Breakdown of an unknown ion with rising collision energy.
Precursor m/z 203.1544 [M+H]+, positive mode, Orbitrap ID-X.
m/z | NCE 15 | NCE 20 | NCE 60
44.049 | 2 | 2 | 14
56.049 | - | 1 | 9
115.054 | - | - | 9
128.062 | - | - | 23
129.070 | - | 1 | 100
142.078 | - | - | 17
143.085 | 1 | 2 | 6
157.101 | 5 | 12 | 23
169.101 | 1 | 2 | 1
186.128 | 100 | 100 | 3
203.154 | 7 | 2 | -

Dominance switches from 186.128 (C13H16N+) to 129.070 (C10H9+) across the collision energy range.
What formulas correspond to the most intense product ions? 186.128 C13H16N+, 157.101 C12H13+, 142.078 C11H10+, 129.070 C10H9+, 128.062 C10H8+, 44.049 C2H6N+
Which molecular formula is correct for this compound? C13H18N2
Write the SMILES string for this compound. NC1c2ccccc2CC12CCNCC2
